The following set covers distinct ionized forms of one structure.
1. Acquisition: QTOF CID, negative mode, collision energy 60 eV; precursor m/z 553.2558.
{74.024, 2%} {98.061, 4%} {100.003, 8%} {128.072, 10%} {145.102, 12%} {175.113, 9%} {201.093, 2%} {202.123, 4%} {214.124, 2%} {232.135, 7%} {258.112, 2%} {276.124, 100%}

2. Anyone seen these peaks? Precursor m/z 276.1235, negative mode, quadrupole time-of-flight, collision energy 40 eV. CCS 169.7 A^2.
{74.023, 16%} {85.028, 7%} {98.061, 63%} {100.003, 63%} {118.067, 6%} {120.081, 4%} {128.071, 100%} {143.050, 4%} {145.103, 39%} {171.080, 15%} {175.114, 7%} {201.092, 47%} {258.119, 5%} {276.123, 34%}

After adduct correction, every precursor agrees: 277.1315 from 553.2558 as [2M-H]-; 277.1308 from 276.1235 as [M-H]-.
Formula	C15H19NO4
Fragments	from the [2M-H]- precursor, 276.124 C15H18NO4-; 175.113 C12H15O-; 145.102 C11H13-; 128.072 C6H10NO2-; 100.003 C3H2NO3-
Smiles	Cc1ccccc1C1(C(=O)NCC(=O)O)CCOCC1
